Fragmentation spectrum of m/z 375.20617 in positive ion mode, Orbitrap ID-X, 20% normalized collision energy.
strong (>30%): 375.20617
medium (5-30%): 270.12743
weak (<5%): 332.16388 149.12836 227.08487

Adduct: [M+H]+. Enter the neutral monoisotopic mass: 374.1988. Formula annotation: C16H30N4O4S. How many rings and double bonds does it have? 4. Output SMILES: NCCOCCOCCNC(=O)CCCCC1SCC2NC(=O)NC21.
